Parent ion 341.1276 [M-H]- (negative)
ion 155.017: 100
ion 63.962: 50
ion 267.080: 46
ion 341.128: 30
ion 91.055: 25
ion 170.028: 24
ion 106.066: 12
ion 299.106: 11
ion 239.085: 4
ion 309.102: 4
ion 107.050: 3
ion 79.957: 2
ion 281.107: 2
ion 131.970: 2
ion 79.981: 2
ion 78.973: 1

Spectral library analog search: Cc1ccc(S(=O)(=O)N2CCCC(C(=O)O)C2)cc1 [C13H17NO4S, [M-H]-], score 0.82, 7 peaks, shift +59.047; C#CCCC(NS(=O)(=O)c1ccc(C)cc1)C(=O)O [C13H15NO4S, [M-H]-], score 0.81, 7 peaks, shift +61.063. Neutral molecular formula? C14H22N4O4S. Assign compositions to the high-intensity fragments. 309.102 C13H17N4O3S-; 170.028 C7H8NO2S-; 155.017 C7H7O2S-; 91.055 C7H7-; 63.962 O2S-. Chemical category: Amino acids, peptides, and analogues. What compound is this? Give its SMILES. COC(=O)C(CCCN=C(N)N)NS(=O)(=O)c1ccc(C)cc1. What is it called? Tame. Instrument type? Orbitrap ID-X, MSn scans merged into one pseudo-MS2. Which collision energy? NCE 15/20/40/60 merged.
